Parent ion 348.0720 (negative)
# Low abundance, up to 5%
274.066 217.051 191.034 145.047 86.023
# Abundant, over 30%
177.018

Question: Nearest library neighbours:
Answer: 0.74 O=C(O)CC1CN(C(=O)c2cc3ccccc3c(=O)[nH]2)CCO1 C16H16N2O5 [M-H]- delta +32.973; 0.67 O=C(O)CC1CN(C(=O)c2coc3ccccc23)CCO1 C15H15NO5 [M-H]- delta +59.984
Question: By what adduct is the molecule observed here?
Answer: [M-H]-
Question: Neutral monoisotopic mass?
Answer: 349.0784
Question: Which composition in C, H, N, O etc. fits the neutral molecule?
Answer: C17H16FNO4S
Question: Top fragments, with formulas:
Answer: 177.018 C10H6FS-
Question: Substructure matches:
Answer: carboxylic acid, amide, benzene ring, morpholine, thiophene, aryl fluoride
Question: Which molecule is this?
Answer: 2-{4-[5-(4-fluorophenyl)thiophene-2-carbonyl]morpholin-2-yl}acetic acid
Question: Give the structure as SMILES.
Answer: O=C(O)CC1CN(C(=O)c2ccc(-c3ccc(F)cc3)s2)CCO1
Question: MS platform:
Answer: Bruker timsTOF Pro 2
Question: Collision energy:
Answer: 40 eV
Question: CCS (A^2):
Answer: 190.4
